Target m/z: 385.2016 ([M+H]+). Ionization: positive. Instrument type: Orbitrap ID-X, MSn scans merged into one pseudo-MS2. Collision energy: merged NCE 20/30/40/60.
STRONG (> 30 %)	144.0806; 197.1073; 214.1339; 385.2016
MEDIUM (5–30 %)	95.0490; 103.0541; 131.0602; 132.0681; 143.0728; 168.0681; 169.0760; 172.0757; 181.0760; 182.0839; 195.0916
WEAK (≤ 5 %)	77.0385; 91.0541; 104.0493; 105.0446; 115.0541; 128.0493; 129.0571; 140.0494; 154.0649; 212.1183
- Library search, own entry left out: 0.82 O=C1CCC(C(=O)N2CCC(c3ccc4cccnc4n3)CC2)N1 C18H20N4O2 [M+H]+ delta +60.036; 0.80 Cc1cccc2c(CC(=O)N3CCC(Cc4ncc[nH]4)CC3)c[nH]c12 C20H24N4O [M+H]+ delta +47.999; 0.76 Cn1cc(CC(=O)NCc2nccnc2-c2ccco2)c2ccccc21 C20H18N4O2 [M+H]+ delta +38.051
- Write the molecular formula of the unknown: C24H24N4O
- What's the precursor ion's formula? C24H25N4O+
- What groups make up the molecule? amide, benzene ring, pyridine, indole, piperidine
- Report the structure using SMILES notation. Cn1cc(CC(=O)N2CCC(c3ccc4cccnc4n3)CC2)c2ccccc21
